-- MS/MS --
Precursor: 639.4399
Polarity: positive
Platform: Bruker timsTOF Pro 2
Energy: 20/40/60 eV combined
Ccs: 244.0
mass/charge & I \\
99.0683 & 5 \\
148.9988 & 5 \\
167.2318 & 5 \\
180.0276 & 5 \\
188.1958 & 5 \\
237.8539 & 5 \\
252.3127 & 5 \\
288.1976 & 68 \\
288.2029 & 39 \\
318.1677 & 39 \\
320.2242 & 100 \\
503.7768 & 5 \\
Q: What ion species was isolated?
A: [2M+H]+
Q: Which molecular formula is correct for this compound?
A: C19H29NO3
Q: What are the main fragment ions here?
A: 320.2242 C19H30NO3+, 288.1976 C18H26NO2+, 99.0683 C5H9NO+
Q: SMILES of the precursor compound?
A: COC(C)(C(=O)NCC1CCCOC1C(C)C)c1ccccc1
